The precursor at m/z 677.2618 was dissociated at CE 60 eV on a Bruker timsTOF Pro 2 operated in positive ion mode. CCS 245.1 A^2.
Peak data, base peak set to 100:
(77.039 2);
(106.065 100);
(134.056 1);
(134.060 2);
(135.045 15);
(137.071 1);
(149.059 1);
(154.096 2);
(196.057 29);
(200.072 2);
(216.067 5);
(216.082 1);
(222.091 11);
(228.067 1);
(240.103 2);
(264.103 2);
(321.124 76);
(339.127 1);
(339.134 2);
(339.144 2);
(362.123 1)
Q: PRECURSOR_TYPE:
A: [2M+H]+
Q: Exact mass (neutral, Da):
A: 338.1267
Q: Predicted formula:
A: C19H18N2O4
Q: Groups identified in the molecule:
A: carboxylic acid, amide, lactam, benzene ring
Q: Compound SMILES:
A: O=C(O)c1ccc(CNC(=O)C2CC(=O)N(c3ccccc3)C2)cc1
